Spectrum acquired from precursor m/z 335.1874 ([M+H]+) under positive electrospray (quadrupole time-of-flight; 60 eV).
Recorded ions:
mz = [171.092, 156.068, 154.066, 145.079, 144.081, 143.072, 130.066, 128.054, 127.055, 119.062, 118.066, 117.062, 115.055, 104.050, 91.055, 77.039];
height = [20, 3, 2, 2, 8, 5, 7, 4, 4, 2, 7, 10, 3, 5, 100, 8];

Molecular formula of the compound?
C20H22N4O
Identify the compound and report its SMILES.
CN(Cc1ccccc1)C(=O)NCCc1ccn(-c2ccccc2)n1
